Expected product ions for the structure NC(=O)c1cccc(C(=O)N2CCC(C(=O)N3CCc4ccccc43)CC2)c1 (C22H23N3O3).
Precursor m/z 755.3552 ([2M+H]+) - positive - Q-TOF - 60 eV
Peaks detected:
118.065 4
120.081 18
133.030 10
148.040 98
213.140 2
216.103 23
231.113 100
244.097 18
250.088 6
259.108 45
361.156 28
378.182 16
